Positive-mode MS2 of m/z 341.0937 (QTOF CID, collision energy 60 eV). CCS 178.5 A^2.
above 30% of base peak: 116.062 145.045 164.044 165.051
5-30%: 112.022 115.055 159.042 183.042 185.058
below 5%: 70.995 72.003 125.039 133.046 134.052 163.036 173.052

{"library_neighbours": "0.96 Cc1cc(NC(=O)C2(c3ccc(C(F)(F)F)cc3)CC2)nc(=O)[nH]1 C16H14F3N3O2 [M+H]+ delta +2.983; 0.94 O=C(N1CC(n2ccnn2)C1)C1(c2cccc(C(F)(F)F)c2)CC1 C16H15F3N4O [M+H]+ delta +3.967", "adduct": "[M+H]+", "formula": "C16H15F3N2OS", "groups": "amide; benzene ring; thiazole; trifluoromethyl", "smiles": "Cc1csc(CNC(=O)C2(c3cccc(C(F)(F)F)c3)CC2)n1"}
